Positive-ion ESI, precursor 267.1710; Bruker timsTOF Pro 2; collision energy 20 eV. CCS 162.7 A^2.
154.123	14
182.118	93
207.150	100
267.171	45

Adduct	[M+H]+
Formula	C14H22N2O3
Fragments	207.150 C12H19N2O+, 182.118 C10H16NO2+, 154.123 C9H16NO+
Rdbe	5
Smiles	COC(=O)C1C2CCCC2CN1CC(=O)NC1CC1
